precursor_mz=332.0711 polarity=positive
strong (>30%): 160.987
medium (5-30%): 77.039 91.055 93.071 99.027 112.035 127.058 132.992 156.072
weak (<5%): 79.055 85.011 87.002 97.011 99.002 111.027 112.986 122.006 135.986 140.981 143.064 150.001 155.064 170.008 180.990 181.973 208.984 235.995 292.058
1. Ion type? [M+H]+
2. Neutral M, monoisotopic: 331.0625
3. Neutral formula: C13H15F2N3OS2
4. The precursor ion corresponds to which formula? C13H16F2N3OS2+
5. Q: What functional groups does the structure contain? amide, thiophene
6. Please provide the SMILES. CC(C)(C)c1nnc(CNC(=O)c2ccsc2C(F)F)s1
7. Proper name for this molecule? N-[(5-tert-butyl-1,3,4-thiadiazol-2-yl)methyl]-2-(difluoromethyl)thiophene-3-carboxamide
8. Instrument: Bruker timsTOF Pro 2
9. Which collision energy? 40 eV
